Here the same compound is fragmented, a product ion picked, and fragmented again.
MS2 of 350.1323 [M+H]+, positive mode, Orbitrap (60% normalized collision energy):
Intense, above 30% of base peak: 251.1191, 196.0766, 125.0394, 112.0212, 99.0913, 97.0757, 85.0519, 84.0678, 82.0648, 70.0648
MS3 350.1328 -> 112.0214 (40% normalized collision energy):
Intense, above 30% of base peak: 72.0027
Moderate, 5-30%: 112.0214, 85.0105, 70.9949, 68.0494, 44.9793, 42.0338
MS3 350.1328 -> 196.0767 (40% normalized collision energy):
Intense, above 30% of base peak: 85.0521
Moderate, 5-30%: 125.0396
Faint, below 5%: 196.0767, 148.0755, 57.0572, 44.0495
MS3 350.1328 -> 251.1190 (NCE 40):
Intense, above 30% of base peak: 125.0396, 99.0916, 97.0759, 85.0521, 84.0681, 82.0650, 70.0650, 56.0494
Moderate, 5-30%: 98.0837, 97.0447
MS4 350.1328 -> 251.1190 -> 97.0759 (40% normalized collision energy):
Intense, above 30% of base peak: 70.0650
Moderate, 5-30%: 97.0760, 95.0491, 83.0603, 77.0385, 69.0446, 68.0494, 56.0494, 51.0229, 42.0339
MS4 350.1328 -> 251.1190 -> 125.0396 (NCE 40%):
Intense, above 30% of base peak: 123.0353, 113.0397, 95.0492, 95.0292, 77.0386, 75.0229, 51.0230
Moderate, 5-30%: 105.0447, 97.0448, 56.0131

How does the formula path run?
C17H21FN3O2S+ -(C12H15FN2O2)-> C5H6NS+
C17H21FN3O2S+ -(C7H10N2S)-> C10H11FNO2+
C17H21FN3O2S+ -(C4H5NS)-> C13H16FN2O2+ -(C8H7FO2)-> C5H9N2+
C17H21FN3O2S+ -(C4H5NS)-> C13H16FN2O2+ -(C6H10N2O)-> C7H6FO+
Question: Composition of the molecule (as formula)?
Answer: C17H20FN3O2S
Question: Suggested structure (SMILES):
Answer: Cc1csc(CN2CCN(C(=O)COc3ccccc3F)CC2)n1
